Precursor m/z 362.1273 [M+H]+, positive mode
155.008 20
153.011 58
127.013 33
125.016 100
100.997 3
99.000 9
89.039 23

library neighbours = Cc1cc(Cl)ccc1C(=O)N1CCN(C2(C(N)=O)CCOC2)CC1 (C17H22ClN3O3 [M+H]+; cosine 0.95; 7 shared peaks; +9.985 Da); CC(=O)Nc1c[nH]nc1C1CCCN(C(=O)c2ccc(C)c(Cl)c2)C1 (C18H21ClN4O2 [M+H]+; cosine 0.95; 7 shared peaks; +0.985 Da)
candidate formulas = C12H23F3N3O2PS (-0.1 ppm), C13H17F2N5O5 (+0.7 ppm), C18H20ClN3O3 (+2.0 ppm), C19H23NO2S2 (+8.3 ppm), C11H25ClN3O6P (+8.5 ppm); 90 CHNOPSFCl formulas within 10 ppm
formula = C18H20ClN3O3
groups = amide; benzene ring; aryl chloride
smiles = Cc1cccc(C(=O)NC2(c3nc(C4CC4)no3)CCOCC2)c1Cl
instrument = Bruker timsTOF Pro 2
collision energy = 60 eV
ccs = 183.2
